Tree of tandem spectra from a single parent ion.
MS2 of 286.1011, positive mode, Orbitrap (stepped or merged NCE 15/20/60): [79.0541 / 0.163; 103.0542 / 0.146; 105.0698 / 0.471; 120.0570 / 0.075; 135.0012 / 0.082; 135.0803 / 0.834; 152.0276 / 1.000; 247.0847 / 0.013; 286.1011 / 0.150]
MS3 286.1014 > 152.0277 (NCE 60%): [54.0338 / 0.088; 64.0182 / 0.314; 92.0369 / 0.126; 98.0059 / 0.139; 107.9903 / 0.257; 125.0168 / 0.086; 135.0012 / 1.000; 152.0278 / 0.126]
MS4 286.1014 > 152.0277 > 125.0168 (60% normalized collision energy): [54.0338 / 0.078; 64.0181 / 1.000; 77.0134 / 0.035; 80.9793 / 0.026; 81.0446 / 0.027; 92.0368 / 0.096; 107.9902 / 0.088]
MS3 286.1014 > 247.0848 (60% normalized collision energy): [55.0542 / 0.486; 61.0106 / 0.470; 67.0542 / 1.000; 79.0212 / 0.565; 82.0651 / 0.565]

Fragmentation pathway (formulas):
C15H16N3OS+ -(C9H10O)-> C6H6N3S+ -(CHN)-> C5H5N2S+
Adduct	[M+H]+
Formula	C15H15N3OS
Smiles	COc1ccc(C(C)Nc2ncnc3sccc23)cc1
